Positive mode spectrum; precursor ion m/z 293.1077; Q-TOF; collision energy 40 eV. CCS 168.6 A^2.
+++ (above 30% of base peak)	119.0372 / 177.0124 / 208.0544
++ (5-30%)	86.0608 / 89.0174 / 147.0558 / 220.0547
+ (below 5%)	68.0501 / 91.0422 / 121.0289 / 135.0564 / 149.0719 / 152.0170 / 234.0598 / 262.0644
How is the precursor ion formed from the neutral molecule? [M+H]+
Exact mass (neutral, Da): 292.0994
Q: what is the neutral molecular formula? C13H16N4O2S
Which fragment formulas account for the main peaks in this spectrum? 220.0547 C10H10N3OS+, 208.0544 C9H10N3OS+, 177.0124 C8H5N2OS+, 86.0608 C4H8NO+
Translate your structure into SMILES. CNC(=O)CCN(C)c1nnc(-c2ccc(O)cc2)s1
